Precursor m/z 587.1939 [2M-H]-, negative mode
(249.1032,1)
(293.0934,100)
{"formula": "C17H14N2O3", "smiles": "Cc1ccc(C(=O)O)cc1NC(=O)c1ccc2cc[nH]c2c1", "instrument": "Bruker timsTOF Pro 2", "collision_energy": "20 eV", "ccs": "251.1"}
